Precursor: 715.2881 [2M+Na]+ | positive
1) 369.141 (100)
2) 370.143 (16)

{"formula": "C16H21F3N2O3", "instrument": "Bruker timsTOF Pro 2", "collision_energy": "stepped 20/40/60 eV", "ccs": "247.5"}
